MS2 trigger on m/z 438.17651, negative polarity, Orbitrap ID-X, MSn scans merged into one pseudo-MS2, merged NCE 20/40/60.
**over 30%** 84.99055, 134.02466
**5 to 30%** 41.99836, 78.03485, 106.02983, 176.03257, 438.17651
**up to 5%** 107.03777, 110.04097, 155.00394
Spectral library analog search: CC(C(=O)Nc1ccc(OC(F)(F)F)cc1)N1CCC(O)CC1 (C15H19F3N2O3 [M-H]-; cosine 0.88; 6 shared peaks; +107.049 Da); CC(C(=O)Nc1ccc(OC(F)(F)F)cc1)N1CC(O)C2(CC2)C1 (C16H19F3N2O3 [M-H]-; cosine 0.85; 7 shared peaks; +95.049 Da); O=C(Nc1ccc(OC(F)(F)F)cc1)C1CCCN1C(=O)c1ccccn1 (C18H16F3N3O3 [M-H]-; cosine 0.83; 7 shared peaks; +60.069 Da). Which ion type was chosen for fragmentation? [M-H]-. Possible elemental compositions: C13H30ClF3N7O2P (-0.3 ppm), C23H32ClFNO2P (-1.2 ppm), C20H24F3N5O3 (+1.5 ppm); 75 CHNOPSFCl formulas within 5 ppm. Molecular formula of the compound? C20H24F3N5O3. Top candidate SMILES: Cn1nc(C2CCN(CC(=O)Nc3ccc(OC(F)(F)F)cc3)CC2)n(C2CC2)c1=O.
